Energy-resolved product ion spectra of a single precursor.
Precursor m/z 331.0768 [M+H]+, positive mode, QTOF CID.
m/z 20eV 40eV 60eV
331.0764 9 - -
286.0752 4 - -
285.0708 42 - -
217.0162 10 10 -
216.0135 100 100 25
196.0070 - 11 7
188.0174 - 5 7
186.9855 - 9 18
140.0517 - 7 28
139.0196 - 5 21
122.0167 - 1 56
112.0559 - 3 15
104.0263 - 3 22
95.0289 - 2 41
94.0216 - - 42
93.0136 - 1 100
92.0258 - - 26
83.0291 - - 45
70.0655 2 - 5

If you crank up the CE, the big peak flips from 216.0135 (C8H7FNO3S+) to 93.0136 (C6H2F+).
Q: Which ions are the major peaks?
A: 285.0708 C12H14FN2O3S+, 216.0135 C8H7FNO3S+, 186.9855 C7H4FO3S+, 122.0167 C7H3FO+, 95.0289 C6H4F+, 94.0216 C6H3F+, 93.0136 C6H2F+
Q: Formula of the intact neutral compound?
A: C13H15FN2O5S
Q: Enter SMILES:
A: CNS(=O)(=O)c1cc(C(=O)N2CCCC2C(=O)O)ccc1F
